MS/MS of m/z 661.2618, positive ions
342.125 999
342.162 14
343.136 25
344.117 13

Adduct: [2M+Na]+. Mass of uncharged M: 319.1354. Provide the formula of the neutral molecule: C16H21N3O2S. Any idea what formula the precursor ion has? C32H42N6NaO4S2+. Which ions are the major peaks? 342.125 C16H21N3NaO2S+. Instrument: Bruker timsTOF Pro 2. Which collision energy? 40 eV. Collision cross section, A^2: 256.4.
